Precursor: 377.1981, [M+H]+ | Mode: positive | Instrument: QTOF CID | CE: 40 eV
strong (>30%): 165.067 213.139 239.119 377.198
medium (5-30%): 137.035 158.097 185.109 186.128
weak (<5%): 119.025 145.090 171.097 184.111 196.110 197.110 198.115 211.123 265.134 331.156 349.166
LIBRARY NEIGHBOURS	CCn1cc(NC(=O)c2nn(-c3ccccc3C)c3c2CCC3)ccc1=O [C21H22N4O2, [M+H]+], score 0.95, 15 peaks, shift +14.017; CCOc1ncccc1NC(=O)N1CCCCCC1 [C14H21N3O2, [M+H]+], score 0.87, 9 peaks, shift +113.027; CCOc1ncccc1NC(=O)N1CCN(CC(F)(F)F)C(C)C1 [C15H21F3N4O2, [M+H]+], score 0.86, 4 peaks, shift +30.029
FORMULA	C22H24N4O2
FRAGMENTS	239.119 C15H15N2O+, 213.139 C14H17N2+, 165.067 C8H9N2O2+
SMILES	CCn1cc(NC(=O)c2nn(-c3ccc(C)cc3C)c3c2CCC3)ccc1=O
